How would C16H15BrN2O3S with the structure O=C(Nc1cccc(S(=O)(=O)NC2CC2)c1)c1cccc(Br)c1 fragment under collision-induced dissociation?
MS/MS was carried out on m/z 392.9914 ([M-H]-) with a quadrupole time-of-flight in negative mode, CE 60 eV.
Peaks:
tall: 78.919 [Br-] | medium: 90.035 [C6H4N-]	237.037	272.979 [C13H8BrNO-]	273.981 | short: 272.968
CCS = 185.2
